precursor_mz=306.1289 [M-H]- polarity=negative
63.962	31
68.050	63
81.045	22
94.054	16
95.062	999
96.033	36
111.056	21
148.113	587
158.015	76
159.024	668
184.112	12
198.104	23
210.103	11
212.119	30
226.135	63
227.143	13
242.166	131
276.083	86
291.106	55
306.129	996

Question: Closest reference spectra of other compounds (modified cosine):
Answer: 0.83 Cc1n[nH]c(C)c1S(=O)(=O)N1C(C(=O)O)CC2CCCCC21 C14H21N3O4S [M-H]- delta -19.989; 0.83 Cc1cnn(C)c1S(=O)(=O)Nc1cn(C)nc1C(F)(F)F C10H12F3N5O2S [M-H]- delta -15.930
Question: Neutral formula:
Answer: C15H21N3O2S
Question: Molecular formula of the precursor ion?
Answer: C15H20N3O2S-
Question: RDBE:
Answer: 7
Question: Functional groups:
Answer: aniline nitrogen; sulfonamide; benzene ring; pyrazole
Question: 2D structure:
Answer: CCc1ccc(CC)c(NS(=O)(=O)c2c(C)cnn2C)c1
Question: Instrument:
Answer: Bruker timsTOF Pro 2
Question: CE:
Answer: 40 eV
Question: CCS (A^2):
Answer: 169.8
